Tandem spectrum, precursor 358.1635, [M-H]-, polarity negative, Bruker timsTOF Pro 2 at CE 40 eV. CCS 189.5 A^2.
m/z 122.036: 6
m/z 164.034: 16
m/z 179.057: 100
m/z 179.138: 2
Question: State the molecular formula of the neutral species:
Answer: C16H21N7O3
Question: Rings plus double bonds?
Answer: 10
Question: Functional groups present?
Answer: amide; imidazole; pyrazole; pyrimidine
Question: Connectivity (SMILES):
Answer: CC(C)n1nccc1NC(=O)CCn1cnc2c1c(=O)n(C)c(=O)n2C
